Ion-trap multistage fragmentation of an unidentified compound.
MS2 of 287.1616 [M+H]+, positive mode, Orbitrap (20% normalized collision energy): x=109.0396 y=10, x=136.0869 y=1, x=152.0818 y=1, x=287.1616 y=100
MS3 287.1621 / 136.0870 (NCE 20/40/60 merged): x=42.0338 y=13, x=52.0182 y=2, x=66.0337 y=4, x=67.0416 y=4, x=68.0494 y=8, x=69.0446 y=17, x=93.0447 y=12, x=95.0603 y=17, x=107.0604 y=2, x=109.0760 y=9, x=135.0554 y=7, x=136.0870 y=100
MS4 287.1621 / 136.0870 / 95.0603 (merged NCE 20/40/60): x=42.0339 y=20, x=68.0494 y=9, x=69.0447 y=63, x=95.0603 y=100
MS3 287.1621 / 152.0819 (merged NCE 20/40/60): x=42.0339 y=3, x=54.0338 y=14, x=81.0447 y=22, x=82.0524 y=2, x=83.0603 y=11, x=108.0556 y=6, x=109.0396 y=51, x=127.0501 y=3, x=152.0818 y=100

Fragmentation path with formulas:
C14H19N6O+, minus C7H9N3O gives C7H10N3+, minus C2H3N gives C5H7N2+
C14H19N6O+, minus C7H9N3 gives C7H10N3O+
Which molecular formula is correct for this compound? C14H18N6O
Any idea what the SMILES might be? Cc1nccc(N2CCN(C(=O)c3cncn3C)CC2)n1
